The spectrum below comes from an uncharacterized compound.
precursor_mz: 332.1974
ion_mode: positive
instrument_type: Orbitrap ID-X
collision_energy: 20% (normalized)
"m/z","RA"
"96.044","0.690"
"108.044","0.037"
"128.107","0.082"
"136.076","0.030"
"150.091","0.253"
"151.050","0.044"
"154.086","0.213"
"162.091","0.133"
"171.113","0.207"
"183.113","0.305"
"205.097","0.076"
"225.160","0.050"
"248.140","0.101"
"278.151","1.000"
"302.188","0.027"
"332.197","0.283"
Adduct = [M+H]+
Formula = C18H25N3O3
Groups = urea; pyridine; piperidine
Smiles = O=C(NCc1ccc(OCC2CC2)nc1)N1CCC2(CCO2)CC1
Name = N-{[6-(cyclopropylmethoxy)pyridin-3-yl]methyl}-1-oxa-7-azaspiro[3.5]nonane-7-carboxamide
